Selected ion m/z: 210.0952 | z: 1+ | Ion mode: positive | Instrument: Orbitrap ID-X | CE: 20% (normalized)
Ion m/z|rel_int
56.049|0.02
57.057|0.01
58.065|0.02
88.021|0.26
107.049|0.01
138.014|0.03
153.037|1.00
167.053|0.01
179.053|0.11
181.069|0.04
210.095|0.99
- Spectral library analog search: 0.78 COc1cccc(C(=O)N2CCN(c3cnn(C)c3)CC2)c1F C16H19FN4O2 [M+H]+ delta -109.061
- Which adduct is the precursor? [M+H]+
- Possible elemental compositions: C11H15NOS (+2.3 ppm), C8H16FNO2S (-3.1 ppm), C6H10F3N5 (-4.3 ppm)
- State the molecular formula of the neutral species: C11H15NOS
- What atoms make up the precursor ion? C11H16NOS+
- Interpreted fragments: 181.069 C10H13OS+, 179.053 C10H11OS+, 153.037 C8H9OS+, 88.021 C3H6NS+
- Can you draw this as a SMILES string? O(C)c1ccc2c(c1)CN(C)CCS2
